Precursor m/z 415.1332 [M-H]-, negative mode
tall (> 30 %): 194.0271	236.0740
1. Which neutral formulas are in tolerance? C13H25F5N2O5S (+0.1 ppm), C21H24N2O5S (-0.3 ppm), C13H26ClFN6O4S (-1.0 ppm), C22H20N6OS (-3.5 ppm); 99 CHNOPSFCl formulas within 5 ppm
2. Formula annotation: C21H24N2O5S
3. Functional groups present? amide, sulfone, methoxy, benzene ring, indole
4. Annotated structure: CCCn1cc(S(=O)(=O)CC(=O)Nc2ccc(OC)cc2OC)c2ccccc21
5. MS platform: Orbitrap ID-X
6. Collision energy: NCE 30%
